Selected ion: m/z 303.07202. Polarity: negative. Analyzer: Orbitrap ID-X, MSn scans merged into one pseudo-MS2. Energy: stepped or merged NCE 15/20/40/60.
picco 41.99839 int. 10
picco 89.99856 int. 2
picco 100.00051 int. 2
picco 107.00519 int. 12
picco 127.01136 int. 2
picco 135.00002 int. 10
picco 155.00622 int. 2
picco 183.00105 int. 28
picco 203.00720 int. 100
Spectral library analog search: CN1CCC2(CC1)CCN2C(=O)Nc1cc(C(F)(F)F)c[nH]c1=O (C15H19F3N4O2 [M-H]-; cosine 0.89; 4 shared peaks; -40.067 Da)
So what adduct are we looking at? [M-H]-
Give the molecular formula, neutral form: C11H11F3N4O3
Formula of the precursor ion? C11H10F3N4O3-
Best-matching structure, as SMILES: O=C1CN(C(=O)Nc2cc(C(F)(F)F)c[nH]c2=O)CCN1
